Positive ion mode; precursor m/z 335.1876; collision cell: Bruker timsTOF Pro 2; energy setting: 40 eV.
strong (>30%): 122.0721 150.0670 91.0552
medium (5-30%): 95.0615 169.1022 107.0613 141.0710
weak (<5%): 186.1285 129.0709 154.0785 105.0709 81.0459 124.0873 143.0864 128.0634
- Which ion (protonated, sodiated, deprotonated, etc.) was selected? [M+H]+
- Molecule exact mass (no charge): 334.1794
- State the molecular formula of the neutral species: C20H22N4O
- Degree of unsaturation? 12
- What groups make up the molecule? urea; benzene ring; pyrrolidine; pyrimidine
- Inferred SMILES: Cc1nccc(CNC(=O)N2C3C=C(c4ccccc4)CC2CC3)n1
